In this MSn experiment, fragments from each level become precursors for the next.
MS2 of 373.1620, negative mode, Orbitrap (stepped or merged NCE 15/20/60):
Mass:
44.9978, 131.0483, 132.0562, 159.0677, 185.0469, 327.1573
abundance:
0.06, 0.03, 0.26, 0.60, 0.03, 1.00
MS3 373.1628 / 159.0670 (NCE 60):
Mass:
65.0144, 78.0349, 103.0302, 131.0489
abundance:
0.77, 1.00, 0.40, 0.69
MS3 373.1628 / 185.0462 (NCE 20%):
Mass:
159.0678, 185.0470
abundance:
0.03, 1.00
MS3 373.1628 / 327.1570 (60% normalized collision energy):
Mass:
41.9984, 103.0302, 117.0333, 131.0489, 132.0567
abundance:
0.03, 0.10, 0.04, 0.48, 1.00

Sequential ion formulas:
C17H21N6O4-, minus C9H14N2O4 gives C8H7N4-
C17H21N6O4-, minus C8H16N2O3 gives C9H5N4O-
C17H21N6O4-, minus CH2O2 gives C16H19N6O2-
Adduct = [M+HCOO]-
Formula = C16H20N6O2
Smiles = CN1CC(CCNC(=O)Nc2cnn(-c3ccncc3)c2)CC1=O
